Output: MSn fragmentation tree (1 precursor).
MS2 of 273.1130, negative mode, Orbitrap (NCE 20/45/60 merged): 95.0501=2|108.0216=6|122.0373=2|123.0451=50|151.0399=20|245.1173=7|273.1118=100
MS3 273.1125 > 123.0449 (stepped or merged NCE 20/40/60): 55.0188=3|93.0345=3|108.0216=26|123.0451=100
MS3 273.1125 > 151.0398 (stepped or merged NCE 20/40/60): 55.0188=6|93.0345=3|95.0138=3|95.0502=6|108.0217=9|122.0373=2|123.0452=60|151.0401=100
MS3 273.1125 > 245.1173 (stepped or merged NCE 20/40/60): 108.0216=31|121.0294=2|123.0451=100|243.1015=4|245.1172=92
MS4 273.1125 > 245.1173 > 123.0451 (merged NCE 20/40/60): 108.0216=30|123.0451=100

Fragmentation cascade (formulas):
C16H17O4- -(C9H10O2)-> C7H7O2-
C16H17O4- -(C8H10O)-> C8H7O3-
C16H17O4- -(CO)-> C15H17O3- -(C8H10O)-> C7H7O2-
ADDUCT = [M-H]-
FORMULA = C16H18O4
SMILES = CC1=C(O)C(=O)C23CC(=O)CCC2C=CC(C)C3C1=O
